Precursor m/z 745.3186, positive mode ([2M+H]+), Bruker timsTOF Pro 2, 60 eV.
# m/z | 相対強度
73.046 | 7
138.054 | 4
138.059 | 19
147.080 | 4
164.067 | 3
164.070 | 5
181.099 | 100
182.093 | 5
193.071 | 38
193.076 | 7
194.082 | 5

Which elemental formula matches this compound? C17H20N6O4
Precursor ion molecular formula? C34H41N12O8+
2D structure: Cn1c(=O)c2[nH]c(CN3CCN(C(=O)c4ccco4)CC3)nc2n(C)c1=O
